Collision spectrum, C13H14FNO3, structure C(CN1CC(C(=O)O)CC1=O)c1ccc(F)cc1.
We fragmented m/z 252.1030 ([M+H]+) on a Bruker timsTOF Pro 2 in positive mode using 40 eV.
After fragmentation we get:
77.039 : 19 / 97.045 : 2 = C6H6F+ / 102.047 : 3 = C8H6+ / 103.055 : 100 = C8H7+ / 123.061 : 61 = C8H8F+
